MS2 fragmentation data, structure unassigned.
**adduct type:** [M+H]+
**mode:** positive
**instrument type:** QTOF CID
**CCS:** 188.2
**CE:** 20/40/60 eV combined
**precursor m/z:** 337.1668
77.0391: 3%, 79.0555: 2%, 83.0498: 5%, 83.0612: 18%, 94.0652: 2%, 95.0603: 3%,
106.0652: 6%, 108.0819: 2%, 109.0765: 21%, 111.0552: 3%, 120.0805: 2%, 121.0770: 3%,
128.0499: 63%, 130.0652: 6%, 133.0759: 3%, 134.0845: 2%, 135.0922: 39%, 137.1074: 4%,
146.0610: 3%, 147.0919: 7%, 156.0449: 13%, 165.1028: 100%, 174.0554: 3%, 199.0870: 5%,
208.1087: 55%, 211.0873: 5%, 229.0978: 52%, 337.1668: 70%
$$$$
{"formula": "C19H20N4O2", "smiles": "Cn1cncc1C1CC(NC(=O)c2nccc3ccccc23)CCO1"}
